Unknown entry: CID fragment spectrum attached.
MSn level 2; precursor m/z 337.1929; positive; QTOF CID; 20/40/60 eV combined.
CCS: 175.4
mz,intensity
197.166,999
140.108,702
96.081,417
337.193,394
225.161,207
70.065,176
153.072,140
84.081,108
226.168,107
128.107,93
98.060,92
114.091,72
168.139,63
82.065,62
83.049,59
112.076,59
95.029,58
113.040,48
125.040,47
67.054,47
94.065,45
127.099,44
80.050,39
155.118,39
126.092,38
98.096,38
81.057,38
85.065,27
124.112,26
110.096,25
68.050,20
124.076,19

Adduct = [M+H]+
Formula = C18H25FN2O3
Groups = amide; secondary amine; benzene ring; aryl fluoride
Smiles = C(=O)(N1CC(NC2CCOCC2)C1)C(C)(C)Oc1ccc(F)cc1
